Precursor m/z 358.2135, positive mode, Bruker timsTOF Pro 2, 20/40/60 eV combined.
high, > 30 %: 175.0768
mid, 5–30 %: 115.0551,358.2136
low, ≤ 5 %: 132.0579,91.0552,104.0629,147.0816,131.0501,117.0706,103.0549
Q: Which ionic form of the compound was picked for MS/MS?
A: [M+H]+
Q: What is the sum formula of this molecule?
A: C20H27N3O3
Q: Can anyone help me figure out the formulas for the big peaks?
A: 175.0768 C11H11O2+, 115.0551 C9H7+, 104.0629 C8H8+, 91.0552 C7H7+
Q: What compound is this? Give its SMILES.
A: N1C(=O)N(C(C)C)C2CCN(C(=O)c3ccc(OC)c(C4CC4)c3)CC12
